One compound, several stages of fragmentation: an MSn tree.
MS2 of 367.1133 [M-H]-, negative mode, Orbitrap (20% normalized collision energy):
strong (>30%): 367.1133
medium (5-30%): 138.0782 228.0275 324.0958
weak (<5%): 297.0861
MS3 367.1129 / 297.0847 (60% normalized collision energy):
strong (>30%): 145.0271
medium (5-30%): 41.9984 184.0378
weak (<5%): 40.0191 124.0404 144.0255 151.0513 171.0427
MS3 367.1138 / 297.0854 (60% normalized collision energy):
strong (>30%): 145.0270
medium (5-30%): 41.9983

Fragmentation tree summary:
C15H14F3N6O2-, minus CH2N4 gives C14H12F3N2O2-
C15H14F3N6O2-, minus CH2N4 gives C14H12F3N2O2-
Q: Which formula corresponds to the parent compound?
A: C15H15F3N6O2
Q: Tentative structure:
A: O=C(NCC(=O)N1CCCC1c1nn[nH]n1)c1ccc(C(F)(F)F)cc1
